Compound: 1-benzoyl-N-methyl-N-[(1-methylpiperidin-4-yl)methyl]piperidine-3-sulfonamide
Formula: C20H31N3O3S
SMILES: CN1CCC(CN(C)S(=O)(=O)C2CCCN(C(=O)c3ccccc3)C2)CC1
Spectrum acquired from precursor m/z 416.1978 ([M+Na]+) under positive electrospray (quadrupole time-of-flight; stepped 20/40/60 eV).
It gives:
82.065 → 7
105.030 → 6
105.032 → 13
112.112 → 100
155.054 → 9
252.117 → 11
268.131 → 6
365.217 → 6
416.202 → 99
Ion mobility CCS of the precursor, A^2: 203.9
